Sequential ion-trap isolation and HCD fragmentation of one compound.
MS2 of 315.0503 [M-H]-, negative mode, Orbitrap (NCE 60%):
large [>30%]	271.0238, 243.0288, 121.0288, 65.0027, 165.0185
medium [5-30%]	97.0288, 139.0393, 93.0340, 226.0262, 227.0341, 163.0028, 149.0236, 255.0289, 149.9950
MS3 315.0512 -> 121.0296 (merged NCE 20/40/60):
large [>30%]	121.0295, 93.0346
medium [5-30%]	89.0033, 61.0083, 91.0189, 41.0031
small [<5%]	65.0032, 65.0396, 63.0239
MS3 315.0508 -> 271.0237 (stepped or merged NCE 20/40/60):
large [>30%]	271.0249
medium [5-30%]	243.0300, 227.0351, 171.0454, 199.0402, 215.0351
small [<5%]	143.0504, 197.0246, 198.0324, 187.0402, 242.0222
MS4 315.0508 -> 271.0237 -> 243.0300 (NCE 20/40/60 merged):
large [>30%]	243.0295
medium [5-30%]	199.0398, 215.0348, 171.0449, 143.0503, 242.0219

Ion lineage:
C16H11O7- -(C2H4O)-> C14H7O6- -(CO)-> C13H7O5-
formula: C16H12O7
np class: Shikimates and Phenylpropanoids > Flavonoids > Flavonols
smiles: COc1cc(O)cc2oc(-c3ccc(O)c(O)c3)c(O)c(=O)c12
name: Azaleatin
